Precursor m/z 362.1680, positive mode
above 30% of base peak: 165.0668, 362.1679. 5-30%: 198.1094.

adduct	[M+H]+
formula	C19H21F2N3O2
fragments	198.1094 C11H14F2N+, 165.0668 C8H9N2O2+
smiles	C1CCC(c2cc(F)ccc2F)CN1C(=O)Nc1ccc(OC)nc1C
instrument	Bruker timsTOF Pro 2
collision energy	20 eV
ccs	186.7
